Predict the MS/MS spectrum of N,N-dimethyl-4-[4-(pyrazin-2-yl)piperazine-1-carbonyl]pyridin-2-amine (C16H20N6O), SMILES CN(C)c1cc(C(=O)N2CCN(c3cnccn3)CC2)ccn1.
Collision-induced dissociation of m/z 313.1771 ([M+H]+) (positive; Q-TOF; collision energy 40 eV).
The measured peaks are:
m/z | Int.
--- | ---
121.0764 | 999
94.0655 | 838
149.0711 | 539
192.1136 | 75
164.1192 | 71
80.0495 | 68
123.0923 | 43
151.0874 | 42
79.0415 | 30
137.1074 | 24
148.0864 | 23
134.0703 | 21
178.0968 | 21
